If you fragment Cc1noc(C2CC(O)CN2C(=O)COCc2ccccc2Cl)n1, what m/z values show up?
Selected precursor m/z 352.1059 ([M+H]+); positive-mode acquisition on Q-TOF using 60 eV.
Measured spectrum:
89.039 (160, C7H5+), 99.000 (96), 125.016 (999, C7H6Cl+)
